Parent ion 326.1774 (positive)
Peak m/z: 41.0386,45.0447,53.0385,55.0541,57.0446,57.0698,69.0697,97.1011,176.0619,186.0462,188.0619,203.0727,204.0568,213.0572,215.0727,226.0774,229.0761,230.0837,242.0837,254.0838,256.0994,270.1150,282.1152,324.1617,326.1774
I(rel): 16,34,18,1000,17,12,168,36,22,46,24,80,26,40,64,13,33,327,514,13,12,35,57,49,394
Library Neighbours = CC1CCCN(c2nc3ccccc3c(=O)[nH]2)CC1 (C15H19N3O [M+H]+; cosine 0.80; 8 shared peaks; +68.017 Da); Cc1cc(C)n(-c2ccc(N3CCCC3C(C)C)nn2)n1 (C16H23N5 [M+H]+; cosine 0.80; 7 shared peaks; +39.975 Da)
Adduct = [M+H]+
Formula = C18H20FN5
Smiles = CC1CC(C)CN(c2ncnc3c2cnn3-c2ccc(F)cc2)C1
Instrument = Orbitrap ID-X
Collision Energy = 60% (normalized)
